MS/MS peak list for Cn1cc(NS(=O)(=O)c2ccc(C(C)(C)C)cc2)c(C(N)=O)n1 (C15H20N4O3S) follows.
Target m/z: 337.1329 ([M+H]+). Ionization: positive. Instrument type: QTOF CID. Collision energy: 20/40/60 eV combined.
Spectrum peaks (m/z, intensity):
91.055|54
94.041|89 "C4H4N3+"
96.056|186 "C4H6N3+"
105.070|62
123.043|142
123.067|61 "C5H7N4+"
124.051|102 "C5H6N3O+"
133.102|56 "C10H13+"
140.070|497
160.113|93
161.097|384
166.045|58
181.069|51 "C10H13OS+"
254.130|124
320.107|1000 "C15H18N3O3S+"
337.134|129 "C15H21N4O3S+"
